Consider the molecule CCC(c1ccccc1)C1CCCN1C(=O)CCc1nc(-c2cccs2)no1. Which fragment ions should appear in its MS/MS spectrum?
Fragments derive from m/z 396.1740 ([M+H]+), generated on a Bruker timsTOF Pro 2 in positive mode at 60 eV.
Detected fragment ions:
- tall (above 30% of base peak): 91.0545 [C7H7+]
- medium (5-30%): 136.0222	131.0861 [C10H11+]	117.0704 [C9H9+]	115.0548 [C9H7+]	105.0702 [C8H9+]
- short (below 5%): 129.0702 [C10H9+]	116.0618 [C9H8+]
Collision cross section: 195.8
